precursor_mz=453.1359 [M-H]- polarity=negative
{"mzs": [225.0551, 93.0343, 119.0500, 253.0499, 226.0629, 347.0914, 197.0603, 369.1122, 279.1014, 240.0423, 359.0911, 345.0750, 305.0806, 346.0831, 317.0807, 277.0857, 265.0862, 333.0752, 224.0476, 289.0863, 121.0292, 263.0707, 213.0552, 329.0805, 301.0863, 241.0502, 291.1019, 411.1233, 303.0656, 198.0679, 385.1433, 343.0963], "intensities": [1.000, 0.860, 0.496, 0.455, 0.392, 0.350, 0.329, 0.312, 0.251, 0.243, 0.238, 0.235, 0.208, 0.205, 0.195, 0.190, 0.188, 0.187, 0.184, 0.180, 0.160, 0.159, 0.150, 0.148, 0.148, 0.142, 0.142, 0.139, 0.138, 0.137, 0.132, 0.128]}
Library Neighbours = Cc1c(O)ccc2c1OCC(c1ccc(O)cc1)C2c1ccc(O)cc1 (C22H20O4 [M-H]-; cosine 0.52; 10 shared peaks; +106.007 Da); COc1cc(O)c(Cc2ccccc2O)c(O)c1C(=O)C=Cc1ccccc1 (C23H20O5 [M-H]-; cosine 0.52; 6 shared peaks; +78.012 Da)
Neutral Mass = 454.1416
Formula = C28H22O6
Fragments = 347.0914 C21H15O5-, 253.0499 C15H9O4-, 240.0423 C14H8O4-, 226.0629 C14H10O3-, 225.0551 C14H9O3-, 197.0603 C13H9O2-, 119.0500 C8H7O-, 93.0343 C6H5O-
Class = 2-arylbenzofuran flavonoids
Np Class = Shikimates and Phenylpropanoids; Stilbenoids
Name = Epsilon-viniferin
Smiles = C(=Cc1ccc(O)cc1)c1cc(O)cc2c1C(c1cc(O)cc(O)c1)C(c1ccc(O)cc1)O2
Reported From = Vitis vinifera, Gnetum parvifolium, Vitis heyneana, Gnetum latifolium, among others
Instrument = Orbitrap ID-X
Collision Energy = NCE 45
